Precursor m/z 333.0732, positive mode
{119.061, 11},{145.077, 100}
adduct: [M+H]+
formula: C16H16N2O2S2
fragments: 145.077 C9H9N2+; 119.061 C7H7N2+
smiles: c1(SCc2cn3cccc(C)c3n2)ccccc1S(C)(=O)=O
instrument: Bruker timsTOF Pro 2
collision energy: 40 eV
ccs: 169.1
